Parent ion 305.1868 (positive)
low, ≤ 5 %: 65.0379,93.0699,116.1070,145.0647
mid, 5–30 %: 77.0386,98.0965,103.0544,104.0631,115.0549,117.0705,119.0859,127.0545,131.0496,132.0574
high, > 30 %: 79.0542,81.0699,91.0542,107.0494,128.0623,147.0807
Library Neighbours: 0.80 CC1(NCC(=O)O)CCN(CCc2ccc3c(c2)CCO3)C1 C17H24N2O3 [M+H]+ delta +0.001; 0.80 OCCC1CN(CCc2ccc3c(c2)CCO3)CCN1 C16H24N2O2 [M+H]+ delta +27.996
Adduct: [M+H]+
Formula: C17H24N2O3
Fragments: 147.0807 C10H11O+; 91.0542 C7H7+; 81.0699 C6H9+
Diagnostic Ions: 107.0494 = hydroxybenzyl; 91.0542 = benzyl/tropylium; 77.0386 = phenyl
Smiles: O=C(NCCc1ccc2c(c1)CCO2)NCC1CCCC1O
Instrument: Bruker timsTOF Pro 2
Collision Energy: 60 eV
Ccs: 165.7
